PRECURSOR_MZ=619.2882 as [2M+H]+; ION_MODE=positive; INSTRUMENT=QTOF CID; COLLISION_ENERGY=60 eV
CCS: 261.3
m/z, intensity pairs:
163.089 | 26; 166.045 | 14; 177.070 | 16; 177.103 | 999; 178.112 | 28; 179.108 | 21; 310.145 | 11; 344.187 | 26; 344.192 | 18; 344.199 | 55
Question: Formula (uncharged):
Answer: C14H17F2N5O
Question: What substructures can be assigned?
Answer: amide; pyrazole
Question: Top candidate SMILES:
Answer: O=C(Nc1cnn(C(F)F)c1)c1cc(C2CCCCC2)n[nH]1
